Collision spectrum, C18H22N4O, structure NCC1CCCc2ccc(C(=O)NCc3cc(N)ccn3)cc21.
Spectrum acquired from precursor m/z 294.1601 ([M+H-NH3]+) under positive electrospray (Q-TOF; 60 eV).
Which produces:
79.029 ... 4
115.053 ... 9 <C9H7+>
127.054 ... 20 <C10H7+>
128.062 ... 100 <C10H8+>
130.079 ... 3 <C10H10+>
141.070 ... 12 <C11H9+>
142.078 ... 6 <C11H10+>
143.086 ... 11 <C11H11+>
171.080 ... 4 <C12H11O+>
CCS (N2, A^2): 178.6
